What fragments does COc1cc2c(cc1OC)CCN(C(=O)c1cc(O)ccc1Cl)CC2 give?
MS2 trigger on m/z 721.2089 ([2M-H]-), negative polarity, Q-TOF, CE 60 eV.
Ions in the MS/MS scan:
tall, above 30% of base peak: [360.1000 [C19H19ClNO4-]]
medium, 5-30%: [294.0762 [C17H12NO4-]; 308.0920 [C18H14NO4-]]
short, below 5%: [174.0555 [C10H8NO2-]]
